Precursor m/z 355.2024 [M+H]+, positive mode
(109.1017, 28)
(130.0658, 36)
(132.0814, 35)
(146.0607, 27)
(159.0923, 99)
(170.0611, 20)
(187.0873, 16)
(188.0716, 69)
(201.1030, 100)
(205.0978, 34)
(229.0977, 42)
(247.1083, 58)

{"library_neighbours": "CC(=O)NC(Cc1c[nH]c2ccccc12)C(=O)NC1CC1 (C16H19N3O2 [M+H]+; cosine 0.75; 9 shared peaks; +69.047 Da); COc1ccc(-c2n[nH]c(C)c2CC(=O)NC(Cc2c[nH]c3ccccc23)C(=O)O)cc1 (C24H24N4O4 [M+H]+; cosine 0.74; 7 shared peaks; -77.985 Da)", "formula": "C21H26N2O3", "diagnostic_ions": "159.0923 = tryptophan immonium; 130.0658 = indolylmethyl (quinolinium)", "groups": "ester; amide; benzene ring; indole", "smiles": "CC(=O)NC(Cc1c[nH]c2ccccc12)C(=O)OCC1CC2CCC1C2", "instrument": "Bruker timsTOF Pro 2", "collision_energy": "stepped 20/40/60 eV", "ccs": "189.7"}
